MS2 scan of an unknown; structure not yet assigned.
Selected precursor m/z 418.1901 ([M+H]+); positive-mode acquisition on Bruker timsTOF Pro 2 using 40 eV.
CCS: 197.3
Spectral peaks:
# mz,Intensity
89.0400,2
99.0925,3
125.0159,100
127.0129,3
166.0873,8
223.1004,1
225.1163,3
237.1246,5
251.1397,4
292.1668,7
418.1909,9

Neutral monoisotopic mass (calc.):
417.1819
What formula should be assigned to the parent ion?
C22H29ClN3O3+
Base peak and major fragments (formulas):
251.1397 C13H19N2O3+; 225.1163 C12H18ClN2+; 166.0873 C9H12NO2+; 125.0159 C7H6Cl+
Which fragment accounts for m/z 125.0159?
C7H6Cl+
Interpret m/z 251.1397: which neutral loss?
C9H10ClN
Fingerprint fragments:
125.0159 = chlorobenzyl
Elemental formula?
C22H28ClN3O3
Compute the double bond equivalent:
10
Structural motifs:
amide; imide; tertiary amine; benzene ring; aryl chloride
Identify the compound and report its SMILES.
O=C(CN1C(=O)C2CCCCC2C1=O)N1CCCN(Cc2ccc(Cl)cc2)CC1
Title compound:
2-(2-{4-[(4-chlorophenyl)methyl]-1,4-diazepan-1-yl}-2-oxoethyl)-octahydro-1H-isoindole-1,3-dione
